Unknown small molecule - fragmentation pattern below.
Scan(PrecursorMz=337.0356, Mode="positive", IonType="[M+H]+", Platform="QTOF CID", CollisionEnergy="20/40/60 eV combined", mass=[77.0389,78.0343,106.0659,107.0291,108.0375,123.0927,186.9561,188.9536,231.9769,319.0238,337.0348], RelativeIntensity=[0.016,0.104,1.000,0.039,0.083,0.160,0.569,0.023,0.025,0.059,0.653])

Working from [M+H]+: M = 337.0356 - 1.0073 = 336.0283 Da.
Elemental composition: C15H14BrFN2O, +2.9 ppm, RDBE 9.
The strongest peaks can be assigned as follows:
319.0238 C15H13BrFN2+, loss of water (H2O)
186.9561 C7H5BrF+, loss of C8H10N2O
108.0375 C7H5F+, loss of C8H10BrN2O
107.0291 C7H4F+, loss of C8H11BrN2O
78.0343 C5H4N+, loss of C10H11BrFNO
The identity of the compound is c1ccc(C(C)NC(=O)Cc2ccc(F)cc2Br)nc1, formula C15H14BrFN2O.
